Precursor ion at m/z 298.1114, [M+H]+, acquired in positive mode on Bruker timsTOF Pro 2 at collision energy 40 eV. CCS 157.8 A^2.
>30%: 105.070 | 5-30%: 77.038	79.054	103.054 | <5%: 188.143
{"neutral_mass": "297.1035", "precursor_ion": "C14H20NO4S+", "diagnostic_ions": "77.038 = phenyl", "formula": "C14H19NO4S", "groups": "carboxylic acid, sulfonamide, benzene ring, piperidine", "smiles": "O=C(O)C1CCCN(S(=O)(=O)CCc2ccccc2)C1"}
